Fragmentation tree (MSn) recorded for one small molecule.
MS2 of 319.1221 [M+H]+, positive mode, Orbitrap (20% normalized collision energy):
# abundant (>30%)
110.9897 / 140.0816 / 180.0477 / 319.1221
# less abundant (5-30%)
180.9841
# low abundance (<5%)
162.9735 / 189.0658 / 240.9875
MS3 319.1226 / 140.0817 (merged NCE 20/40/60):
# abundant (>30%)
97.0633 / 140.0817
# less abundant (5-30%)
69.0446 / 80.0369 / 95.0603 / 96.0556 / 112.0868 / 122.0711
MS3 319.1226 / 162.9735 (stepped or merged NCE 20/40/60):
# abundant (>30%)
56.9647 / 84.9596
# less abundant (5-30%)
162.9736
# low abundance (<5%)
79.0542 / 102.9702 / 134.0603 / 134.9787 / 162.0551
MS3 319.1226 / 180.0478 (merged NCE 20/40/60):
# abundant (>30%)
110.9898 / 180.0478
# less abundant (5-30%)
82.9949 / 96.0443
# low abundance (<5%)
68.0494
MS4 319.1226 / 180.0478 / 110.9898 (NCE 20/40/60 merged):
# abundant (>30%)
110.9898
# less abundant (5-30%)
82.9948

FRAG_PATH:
C15H19N4O2S+, minus C9H9NOS gives C6H10N3O+
C15H19N4O2S+, minus C6H9N3O gives C9H10NOS+, minus C4H7N gives C5H3OS+
FORMULA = C15H18N4O2S
SMILES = CN(C)c1cncc(OC2CCN(C(=O)c3cccs3)C2)n1
